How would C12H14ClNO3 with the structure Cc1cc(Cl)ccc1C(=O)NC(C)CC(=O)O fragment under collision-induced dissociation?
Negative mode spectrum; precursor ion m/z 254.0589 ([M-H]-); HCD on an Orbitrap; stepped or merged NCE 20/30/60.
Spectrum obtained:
41.9983 = 97 (CNO-) / 168.0215 = 100 (C8H7ClNO-) / 225.0192 = 25 (C10H8ClNO3-) / 226.0265 = 8 (C10H9ClNO3-) / 254.0581 = 81 (C12H13ClNO3-)
